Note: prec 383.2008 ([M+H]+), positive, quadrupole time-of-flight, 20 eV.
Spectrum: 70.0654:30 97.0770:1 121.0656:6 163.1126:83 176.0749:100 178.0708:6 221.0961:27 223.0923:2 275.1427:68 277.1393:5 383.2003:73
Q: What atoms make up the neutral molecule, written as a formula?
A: C19H30N2O4S
Q: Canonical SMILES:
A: CCCS(=O)(=O)N1CCCC1C(=O)NCC(C)(C)c1ccc(OC)cc1
